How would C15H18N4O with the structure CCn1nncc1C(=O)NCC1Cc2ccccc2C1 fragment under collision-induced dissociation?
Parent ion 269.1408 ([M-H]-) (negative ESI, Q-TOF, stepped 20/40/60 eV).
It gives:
269.141:100 96.057:46 241.110:33 68.050:31 172.077:5
